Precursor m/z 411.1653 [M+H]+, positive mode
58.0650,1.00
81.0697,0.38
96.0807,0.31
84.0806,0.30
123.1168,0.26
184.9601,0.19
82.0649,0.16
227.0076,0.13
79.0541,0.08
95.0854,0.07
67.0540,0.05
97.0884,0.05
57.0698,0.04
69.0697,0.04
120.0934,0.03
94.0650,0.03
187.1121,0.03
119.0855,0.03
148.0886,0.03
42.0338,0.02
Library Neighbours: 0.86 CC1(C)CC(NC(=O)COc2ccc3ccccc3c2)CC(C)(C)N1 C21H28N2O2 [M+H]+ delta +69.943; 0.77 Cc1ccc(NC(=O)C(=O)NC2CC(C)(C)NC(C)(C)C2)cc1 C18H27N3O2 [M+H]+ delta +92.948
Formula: C20H31BrN2O2
Fragments: 123.1168 C9H15+; 96.0807 C6H10N+; 84.0806 C5H10N+; 81.0697 C6H9+; 58.0650 C3H8N+
Diagnostic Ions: 84.0806 = tetrahydropyridinium (piperidine type)
Groups: amide, secondary amine, benzene ring, piperidine, aryl bromide
Smiles: CC(C)c1ccc(OCC(=O)NC2CC(C)(C)NC(C)(C)C2)c(Br)c1
Instrument: Orbitrap ID-X
Collision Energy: NCE 60
